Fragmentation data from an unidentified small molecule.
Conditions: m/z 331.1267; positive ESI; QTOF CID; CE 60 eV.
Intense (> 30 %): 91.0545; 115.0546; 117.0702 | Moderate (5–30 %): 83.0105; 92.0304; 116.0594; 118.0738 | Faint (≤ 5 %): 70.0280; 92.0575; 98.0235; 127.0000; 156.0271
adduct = [M+H]+
formula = C15H17F3N2O3
smiles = N(C(=O)CCNC(=O)OCC(F)(F)F)C1CCc2ccccc21
